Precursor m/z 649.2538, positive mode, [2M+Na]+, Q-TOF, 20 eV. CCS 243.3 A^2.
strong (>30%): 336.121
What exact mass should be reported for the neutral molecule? 313.1314
Which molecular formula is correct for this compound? C18H19NO4
